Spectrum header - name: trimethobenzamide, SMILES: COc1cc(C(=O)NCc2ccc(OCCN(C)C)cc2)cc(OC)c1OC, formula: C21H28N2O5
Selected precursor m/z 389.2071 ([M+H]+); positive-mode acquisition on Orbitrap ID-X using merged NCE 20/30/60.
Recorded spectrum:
(44.0494,4) (C2H6N+); (70.0649,4) (C4H8N+); (72.0806,100) (C4H10N+); (166.1228,13) (C10H16NO+); (195.0655,6) (C10H11O4+); (389.2076,5) (C21H29N2O5+)
